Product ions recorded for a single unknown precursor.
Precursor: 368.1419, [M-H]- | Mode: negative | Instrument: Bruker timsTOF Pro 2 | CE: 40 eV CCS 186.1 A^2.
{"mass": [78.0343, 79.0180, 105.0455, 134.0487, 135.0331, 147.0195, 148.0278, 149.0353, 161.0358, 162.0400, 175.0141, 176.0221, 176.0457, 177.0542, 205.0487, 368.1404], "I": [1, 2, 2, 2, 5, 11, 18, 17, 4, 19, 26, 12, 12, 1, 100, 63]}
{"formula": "C20H20FN3O3", "name": "N-{[1-(4-fluorophenyl)cyclopentyl]methyl}-6-methyl-4-oxo-3H,4H-furo[2,3-d]pyrimidine-5-carboxamide", "smiles": "c1(=O)[nH]cnc2oc(C)c(C(=O)NCC3(c4ccc(F)cc4)CCCC3)c12"}
